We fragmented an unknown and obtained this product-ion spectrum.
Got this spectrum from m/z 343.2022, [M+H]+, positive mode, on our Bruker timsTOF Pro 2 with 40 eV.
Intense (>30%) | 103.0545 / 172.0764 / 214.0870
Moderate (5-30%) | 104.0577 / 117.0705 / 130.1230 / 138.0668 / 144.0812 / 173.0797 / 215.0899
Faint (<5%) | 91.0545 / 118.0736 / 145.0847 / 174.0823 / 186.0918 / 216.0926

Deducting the [M+H]+ adduct from the precursor gives 343.2022 - 1.0073 = 342.1949 Da.
Entry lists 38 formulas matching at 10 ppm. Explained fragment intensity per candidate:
C13H26N8OS -0.3 ppm, 58%
C11H28FN6O3P +1.4 ppm, 58%
C20H26N2O3 +1.7 ppm, 86%
C10H24F2N8O3 +2.9 ppm, 58%
C16H22N8O +9.5 ppm, 70%
Taking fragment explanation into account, C20H26N2O3 ranks highest (+1.7 ppm; RDBE 9).
Explained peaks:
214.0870 C13H12NO2+, loss of C7H15NO
186.0918 C12H12NO+, loss of C8H15NO2
172.0764 C11H10NO+, loss of C9H17NO2
144.0812 C10H10N+, loss of C10H17NO3
138.0668 C8H10O2+, loss of C12H17N2O
130.1230 C7H16NO+, loss of C13H11NO2
Answer: C20H26N2O3, O1CCC(CN(CC)C(=O)CCc2nc(C)c(-c3ccccc3)o2)C1
Note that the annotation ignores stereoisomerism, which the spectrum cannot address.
